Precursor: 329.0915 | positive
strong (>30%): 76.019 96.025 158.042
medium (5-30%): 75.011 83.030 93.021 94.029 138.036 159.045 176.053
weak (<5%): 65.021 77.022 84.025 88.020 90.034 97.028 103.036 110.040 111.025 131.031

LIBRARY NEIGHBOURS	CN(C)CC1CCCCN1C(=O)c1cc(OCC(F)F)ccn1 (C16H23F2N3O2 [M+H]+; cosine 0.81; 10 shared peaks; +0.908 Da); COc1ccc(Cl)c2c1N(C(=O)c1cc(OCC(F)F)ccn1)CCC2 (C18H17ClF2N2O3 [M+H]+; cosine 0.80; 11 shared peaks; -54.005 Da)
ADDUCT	[M+H]+
NEUTRAL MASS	328.0835
FORMULA	C15H12F4N2O2
GROUPS	amide; benzene ring; pyridine; aryl fluoride
SMILES	CN(C(=O)c1cc(OCC(F)F)ccn1)c1ccc(F)c(F)c1
INSTRUMENT	Bruker timsTOF Pro 2
COLLISION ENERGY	60 eV
CCS	163.9
